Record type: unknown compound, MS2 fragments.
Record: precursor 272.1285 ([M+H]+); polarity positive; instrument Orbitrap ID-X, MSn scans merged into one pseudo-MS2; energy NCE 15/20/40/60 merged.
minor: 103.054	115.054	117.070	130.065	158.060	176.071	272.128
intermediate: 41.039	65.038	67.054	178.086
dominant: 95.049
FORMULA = C16H17NO3
SMILES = Cc1ccoc1CN1CCc2c(cccc2C(=O)O)C1
